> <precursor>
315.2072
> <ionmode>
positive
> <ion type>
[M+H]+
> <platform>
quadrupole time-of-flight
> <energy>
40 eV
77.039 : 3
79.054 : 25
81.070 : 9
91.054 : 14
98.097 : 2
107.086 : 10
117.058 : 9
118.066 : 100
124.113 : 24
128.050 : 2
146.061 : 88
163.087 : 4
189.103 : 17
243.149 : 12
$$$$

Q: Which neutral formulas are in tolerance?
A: C12H26N8S (-0.6 ppm), C10H28FN6O2P (+1.2 ppm), C19H26N2O2 (+1.6 ppm), C16H27FN2O3 (-2.1 ppm), C17H25F3N2 (+9.4 ppm); 18 CHNOPSFCl formulas within 10 ppm
Q: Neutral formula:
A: C19H26N2O2
Q: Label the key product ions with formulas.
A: 189.103 C11H13N2O+, 146.061 C9H8NO+, 124.113 C8H14N+, 118.066 C8H8N+, 79.054 C6H7+
Q: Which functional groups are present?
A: amide; pyridine
Q: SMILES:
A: CCOC1CC(NC(=O)C2CC2c2cccnc2)C12CCCC2
